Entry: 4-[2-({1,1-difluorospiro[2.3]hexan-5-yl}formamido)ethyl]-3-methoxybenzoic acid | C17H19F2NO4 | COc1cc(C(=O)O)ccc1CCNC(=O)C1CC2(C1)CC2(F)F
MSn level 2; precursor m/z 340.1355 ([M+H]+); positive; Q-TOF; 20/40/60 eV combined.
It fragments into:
77.040 : 20.7%; 79.055 : 10.4%; 97.046 : 30.3%; 103.055 : 15.7%; 105.071 : 23.4%; 133.065 : 6.2% <C9H9O+>; 135.081 : 6.8%; 145.047 : 6.2% <C7H7F2O+>; 149.061 : 21.7%; 161.061 : 30.3%; 178.087 : 10.7%; 179.071 : 100.0%; 196.097 : 29.5%; 320.130 : 6.4% <C17H19FNO4+>; 322.126 : 26.0% <C17H18F2NO3+>; 340.136 : 32.6% <C17H20F2NO4+>
Collision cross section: 179.3
